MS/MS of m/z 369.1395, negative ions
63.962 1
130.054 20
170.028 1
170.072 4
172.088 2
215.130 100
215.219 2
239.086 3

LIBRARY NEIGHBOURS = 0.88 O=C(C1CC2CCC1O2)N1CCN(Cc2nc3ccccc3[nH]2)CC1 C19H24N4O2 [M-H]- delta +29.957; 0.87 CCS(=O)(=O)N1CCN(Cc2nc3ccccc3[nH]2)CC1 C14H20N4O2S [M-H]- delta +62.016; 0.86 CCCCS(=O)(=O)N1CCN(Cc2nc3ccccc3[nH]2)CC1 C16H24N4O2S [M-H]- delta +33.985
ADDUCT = [M-H]-
FORMULA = C19H22N4O2S
FRAGMENTS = 215.130 C12H15N4-; 170.072 C10H8N3-; 130.054 C8H6N2-
RDBE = 11
GROUPS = tertiary amine, sulfonamide, benzene ring, piperazine, imidazole
SMILES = O=S(=O)(Cc1ccccc1)N1CCN(Cc2nc3ccccc3[nH]2)CC1
INSTRUMENT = Bruker timsTOF Pro 2
COLLISION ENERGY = 40 eV
CCS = 179.8
